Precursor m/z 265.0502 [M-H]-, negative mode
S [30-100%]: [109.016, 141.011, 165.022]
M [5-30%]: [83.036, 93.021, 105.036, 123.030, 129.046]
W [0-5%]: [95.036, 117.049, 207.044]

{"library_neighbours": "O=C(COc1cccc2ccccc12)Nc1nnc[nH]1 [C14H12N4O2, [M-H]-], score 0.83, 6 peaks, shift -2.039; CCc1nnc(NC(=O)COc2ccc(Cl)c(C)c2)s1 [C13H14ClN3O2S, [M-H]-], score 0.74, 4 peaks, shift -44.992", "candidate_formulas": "C8H14N2O6S (+0.8 ppm), C11H11ClN4O2 (+1.6 ppm), C11H19ClOS2 (+3.4 ppm), C9H7FN6O3 (+4.2 ppm); 36 CHNOPSFCl formulas within 10 ppm", "formula": "C11H11ClN4O2", "fragments": "141.011 C7H6ClO-; 123.030 C4H3N4O-; 109.016 C3HN4O-; 105.036 C7H5O-; 95.036 C3H3N4-; 93.021 C3HN4-; 83.036 C2H3N4-", "name": "2-(4-chloro-3-methylphenoxy)-N-(4H-1,2,4-triazol-3-yl)acetamide", "smiles": "c1(C)cc(OCC(=O)Nc2nnc[nH]2)ccc1Cl", "instrument": "Bruker timsTOF Pro 2", "collision_energy": "60 eV"}
